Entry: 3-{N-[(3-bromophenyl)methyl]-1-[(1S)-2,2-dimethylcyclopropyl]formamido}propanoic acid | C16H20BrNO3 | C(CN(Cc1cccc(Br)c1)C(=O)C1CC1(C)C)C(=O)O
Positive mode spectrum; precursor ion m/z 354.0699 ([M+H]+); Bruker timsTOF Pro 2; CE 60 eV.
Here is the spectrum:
TALL	168.9656
MEDIUM	89.0388 90.0473 97.0652
Ion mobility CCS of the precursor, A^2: 171.8
